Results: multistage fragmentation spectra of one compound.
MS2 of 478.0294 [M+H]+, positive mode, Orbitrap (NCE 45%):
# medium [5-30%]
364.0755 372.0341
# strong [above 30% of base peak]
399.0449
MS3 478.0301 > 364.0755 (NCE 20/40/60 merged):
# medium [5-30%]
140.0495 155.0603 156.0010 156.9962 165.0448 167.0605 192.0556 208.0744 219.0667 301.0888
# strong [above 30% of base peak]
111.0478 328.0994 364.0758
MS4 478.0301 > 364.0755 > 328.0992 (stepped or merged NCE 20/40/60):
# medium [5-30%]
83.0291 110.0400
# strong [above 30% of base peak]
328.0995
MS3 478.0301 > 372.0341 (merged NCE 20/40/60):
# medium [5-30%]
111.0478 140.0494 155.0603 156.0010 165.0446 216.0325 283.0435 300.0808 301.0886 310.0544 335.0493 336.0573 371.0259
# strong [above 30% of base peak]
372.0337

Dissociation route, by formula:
C20H15Cl2FN5O2S+ -(CH3ClO2S)-> C19H12ClFN5+ -(ClH)-> C19H11FN5+
FORMULA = C20H14Cl2FN5O2S
SMILES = CS(=O)(=O)Nc1cc(-c2ccc3ncnc(Nc4ccc(F)c(Cl)c4)c3c2)cnc1Cl
